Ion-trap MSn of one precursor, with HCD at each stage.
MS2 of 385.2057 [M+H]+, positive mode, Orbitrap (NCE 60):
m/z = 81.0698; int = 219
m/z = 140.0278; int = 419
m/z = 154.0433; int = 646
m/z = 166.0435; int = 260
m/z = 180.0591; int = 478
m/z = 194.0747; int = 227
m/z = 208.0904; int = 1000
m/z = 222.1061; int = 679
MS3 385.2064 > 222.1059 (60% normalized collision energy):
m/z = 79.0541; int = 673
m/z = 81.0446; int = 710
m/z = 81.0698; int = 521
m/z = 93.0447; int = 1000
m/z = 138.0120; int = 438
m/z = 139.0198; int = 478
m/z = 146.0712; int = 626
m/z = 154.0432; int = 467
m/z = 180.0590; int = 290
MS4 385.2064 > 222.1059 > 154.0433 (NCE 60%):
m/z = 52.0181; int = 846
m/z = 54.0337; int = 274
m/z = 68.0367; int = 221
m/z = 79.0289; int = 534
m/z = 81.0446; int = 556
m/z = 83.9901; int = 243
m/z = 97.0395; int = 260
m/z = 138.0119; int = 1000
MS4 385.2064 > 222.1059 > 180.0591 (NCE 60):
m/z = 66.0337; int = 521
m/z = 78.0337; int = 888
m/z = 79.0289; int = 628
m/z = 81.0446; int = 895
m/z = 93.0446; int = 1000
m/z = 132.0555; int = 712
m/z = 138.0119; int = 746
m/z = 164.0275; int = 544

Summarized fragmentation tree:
C21H29N4OS+ -(C10H13NO)-> C11H16N3S+ -(C5H8)-> C6H8N3S+
C21H29N4OS+ -(C10H13NO)-> C11H16N3S+ -(C3H6)-> C8H10N3S+
{"formula": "C21H28N4OS", "smiles": "CCc1cccc(C)c1NC(=O)CSc1nccnc1N1CCCC(C)C1", "name": "N-(2-ethyl-6-methylphenyl)-2-((3-(3-methylpiperidin-1-yl)pyrazin-2-yl)thio)acetamide"}
